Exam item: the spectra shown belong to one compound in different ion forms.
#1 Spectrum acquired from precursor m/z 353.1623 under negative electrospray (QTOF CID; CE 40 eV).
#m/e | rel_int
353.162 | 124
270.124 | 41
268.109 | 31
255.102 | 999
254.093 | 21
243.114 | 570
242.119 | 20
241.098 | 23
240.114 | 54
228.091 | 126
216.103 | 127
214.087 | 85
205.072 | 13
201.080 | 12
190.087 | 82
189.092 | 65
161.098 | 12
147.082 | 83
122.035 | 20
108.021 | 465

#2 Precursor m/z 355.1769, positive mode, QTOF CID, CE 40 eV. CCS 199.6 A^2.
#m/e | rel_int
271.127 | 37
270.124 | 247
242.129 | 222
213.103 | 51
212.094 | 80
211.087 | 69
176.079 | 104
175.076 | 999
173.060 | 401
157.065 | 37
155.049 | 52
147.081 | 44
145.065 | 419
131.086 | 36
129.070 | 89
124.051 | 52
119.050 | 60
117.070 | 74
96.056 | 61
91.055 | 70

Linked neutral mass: 354.1696 from 353.1623 as [M-H]-; 354.1696 from 355.1769 as [M+H]+
1. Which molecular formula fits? C19H22N4O3
2. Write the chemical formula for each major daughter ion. from the [M-H]- precursor, 240.114 C14H14N3O-, 228.091 C13H12N2O2-, 190.087 C11H12NO2-, 147.082 C10H11O-, 108.021 C4H2N3O-
3. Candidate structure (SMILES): O=C(Cn1cc(NC(=O)c2cccc(C3CCOC3)c2)cn1)NC1CC1
